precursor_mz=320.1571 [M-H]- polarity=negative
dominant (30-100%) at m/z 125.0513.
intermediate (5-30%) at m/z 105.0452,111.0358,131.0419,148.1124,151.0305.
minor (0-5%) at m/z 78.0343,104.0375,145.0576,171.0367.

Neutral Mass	321.1653
Formula	C17H21F2N3O
Groups	amide; benzene ring; pyrazole
Smiles	CCC(C)c1ccc(NC(=O)Cn2nc(C(F)F)cc2C)cc1
Instrument	Orbitrap ID-X
Collision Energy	60% (normalized)
